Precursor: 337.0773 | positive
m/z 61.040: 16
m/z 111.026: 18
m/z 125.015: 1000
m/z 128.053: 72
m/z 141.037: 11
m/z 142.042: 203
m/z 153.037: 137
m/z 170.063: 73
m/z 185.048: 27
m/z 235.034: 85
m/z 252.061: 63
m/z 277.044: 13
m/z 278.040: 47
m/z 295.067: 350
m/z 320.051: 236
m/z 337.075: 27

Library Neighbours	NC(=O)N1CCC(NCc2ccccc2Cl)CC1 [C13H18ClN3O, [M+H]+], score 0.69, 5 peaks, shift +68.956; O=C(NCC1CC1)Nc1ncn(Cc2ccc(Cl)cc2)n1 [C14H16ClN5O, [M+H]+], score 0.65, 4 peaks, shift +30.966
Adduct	[M+H]+
Candidate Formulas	C16H17ClN2O2S (+0.3 ppm), C9H16F3N2O6P (+0.6 ppm), C11H12ClF3N6O (-3.9 ppm); 55 CHNOPSFCl formulas within 5 ppm
Formula	C16H17ClN2O2S
Smiles	CC(=O)c1ccc(CCNC(=O)NCc2ccc(Cl)cc2)s1
Instrument	Orbitrap ID-X
Collision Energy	15% (normalized)
